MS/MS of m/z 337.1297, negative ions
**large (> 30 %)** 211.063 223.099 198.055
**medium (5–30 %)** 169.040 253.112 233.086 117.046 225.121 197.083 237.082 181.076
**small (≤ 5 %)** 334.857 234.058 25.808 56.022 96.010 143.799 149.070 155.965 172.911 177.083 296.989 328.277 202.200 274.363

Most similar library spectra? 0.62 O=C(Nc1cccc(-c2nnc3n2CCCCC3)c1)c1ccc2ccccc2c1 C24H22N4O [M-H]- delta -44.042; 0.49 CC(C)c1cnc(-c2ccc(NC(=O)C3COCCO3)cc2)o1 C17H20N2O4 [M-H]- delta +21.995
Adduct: [M-H]-
Empirical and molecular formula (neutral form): C16H17F3N4O
Elemental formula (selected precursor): C16H16F3N4O-
Major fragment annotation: 253.112 C14H13N4O-; 223.099 C13H11N4-; 211.063 C11H7N4O-
Which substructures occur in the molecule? amide; benzene ring; trifluoromethyl
Predicted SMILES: O=C(CC(F)(F)F)Nc1cccc(-c2nnc3n2CCCCC3)c1
MS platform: Bruker timsTOF Pro 2
Collision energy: 60 eV
CCS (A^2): 188.4
